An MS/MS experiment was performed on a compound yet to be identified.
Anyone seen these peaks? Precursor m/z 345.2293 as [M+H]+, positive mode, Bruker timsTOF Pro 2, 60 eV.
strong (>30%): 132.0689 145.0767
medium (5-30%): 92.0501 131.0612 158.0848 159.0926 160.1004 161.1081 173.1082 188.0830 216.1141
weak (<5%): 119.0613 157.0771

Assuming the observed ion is [M+H]+, M is 345.2293 - 1.0073 = 344.2220 Da.
22 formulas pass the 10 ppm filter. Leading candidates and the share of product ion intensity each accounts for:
C12H28N10S +0.3 ppm, 52%
C19H28N4O2 +2.3 ppm, 100%
C12H25FN10O +6.8 ppm, 54%
C14H26F2N8 -8.2 ppm, 54%
C24H28N2 -9.4 ppm, 87%
The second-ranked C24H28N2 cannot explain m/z 216.1141, whereas C19H28N4O2 assigns it as C12H14N3O+.
The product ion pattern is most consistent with C19H28N4O2 (mass error +2.3 ppm, RDBE 8).
Going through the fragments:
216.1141 C12H14N3O+, loss of C7H15NO
188.0830 C10H10N3O+, loss of C9H19NO
173.1082 C11H13N2+, loss of C8H16N2O2
161.1081 C10H13N2+, loss of C9H16N2O2
160.1004 C10H12N2+, loss of C9H17N2O2
145.0767 C9H9N2+, loss of C10H20N2O2
132.0689 C8H8N2+, loss of C11H21N2O2
Fragmentation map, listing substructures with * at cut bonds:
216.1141 *C(=O)NCCc1nc2ccccc2n1CC
188.0830 *C(=O)NCCc1nc2ccccc2n1*
173.1082 *CCc1nc2ccccc2n1CC
161.1081 *Cc1nc2ccccc2n1CC
Note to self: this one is CCC(NC(=O)NCCc1nc2ccccc2n1CC)C1CCCO1, C19H28N4O2.
